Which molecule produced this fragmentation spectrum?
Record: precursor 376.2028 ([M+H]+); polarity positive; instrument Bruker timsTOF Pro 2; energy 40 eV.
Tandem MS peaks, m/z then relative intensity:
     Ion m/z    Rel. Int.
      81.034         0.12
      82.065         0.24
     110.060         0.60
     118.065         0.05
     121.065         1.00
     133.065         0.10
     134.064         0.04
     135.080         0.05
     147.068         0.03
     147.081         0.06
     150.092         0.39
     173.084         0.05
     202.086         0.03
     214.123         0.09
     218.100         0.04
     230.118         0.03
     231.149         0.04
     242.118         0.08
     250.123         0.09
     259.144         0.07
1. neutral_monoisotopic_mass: 375.1947
2. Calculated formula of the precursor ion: C23H26N3O2+
3. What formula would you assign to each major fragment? 150.092 C9H12NO+, 121.065 C8H9O+, 110.060 C6H8NO+
4. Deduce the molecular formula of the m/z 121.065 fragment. C8H9O+
5. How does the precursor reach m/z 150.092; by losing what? C14H14N2O
6. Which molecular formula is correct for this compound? C23H25N3O2
7. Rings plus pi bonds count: 13
8. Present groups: amide, methoxy, secondary amine, benzene ring, indole, pyrrolidine
9. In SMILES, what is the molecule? COc1ccc(C(CNC(=O)C23CC(CN2)C3)c2c[nH]c3ccccc23)cc1
10. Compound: N-[2-(1H-indol-3-yl)-2-(4-methoxyphenyl)ethyl]-2-azabicyclo[2.1.1]hexane-1-carboxamide
